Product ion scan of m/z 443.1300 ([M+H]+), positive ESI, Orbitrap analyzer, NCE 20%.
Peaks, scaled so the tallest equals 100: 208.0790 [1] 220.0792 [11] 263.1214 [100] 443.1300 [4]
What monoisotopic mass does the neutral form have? 442.1230
Possible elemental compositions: C11H21F2N10O3PS (+0.6 ppm), C22H23ClN4O2S (-0.7 ppm), C20H19FN6O3S (+0.9 ppm), C15H23ClN10S2 (-2.2 ppm); 148 CHNOPSFCl formulas within 5 ppm
Molecular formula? C22H23ClN4O2S
SMILES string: O=C(CSc1ccccc1)N1CCCN(Cc2nc(-c3ccc(Cl)cc3)no2)CC1
Identify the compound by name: 1-(4-{[3-(4-CHLOROPHENYL)-1,2,4-OXADIAZOL-5-YL]METHYL}-1,4-DIAZEPAN-1-YL)-2-(PHENYLSULFANYL)ETHAN-1-ONE
